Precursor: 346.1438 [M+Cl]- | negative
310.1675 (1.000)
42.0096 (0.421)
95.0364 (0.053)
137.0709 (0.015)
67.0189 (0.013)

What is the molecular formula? C17H21N5O. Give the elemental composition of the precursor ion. C17H21ClN5O-. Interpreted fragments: 310.1675 C17H20N5O-; 95.0364 C3H3N4-. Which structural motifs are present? amide; benzene ring; pyrrolidine. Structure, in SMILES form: O=C(N1CCC(c2nn[nH]n2)C1)C1(c2ccccc2)CCCC1. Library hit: 5-[1-(1-phenylcyclopentanecarbonyl)pyrrolidin-3-yl]-2H-1,2,3,4-tetrazole. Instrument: Orbitrap ID-X, MSn scans merged into one pseudo-MS2. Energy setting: NCE 15/20/40/60 merged.
